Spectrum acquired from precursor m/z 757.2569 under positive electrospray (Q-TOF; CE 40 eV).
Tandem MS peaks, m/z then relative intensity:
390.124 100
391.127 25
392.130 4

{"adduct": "[2M+Na]+", "neutral_mass": "367.1332", "formula": "C20H18FN3O3"}
